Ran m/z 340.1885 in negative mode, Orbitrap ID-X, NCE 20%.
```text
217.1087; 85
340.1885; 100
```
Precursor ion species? [M-H]-. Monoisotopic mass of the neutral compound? 341.1964. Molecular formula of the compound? C17H23N7O. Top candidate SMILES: CC(C)c1n[nH]c(CN2CCN(c3cccc4[nH]c(=O)[nH]c34)CC2)n1.
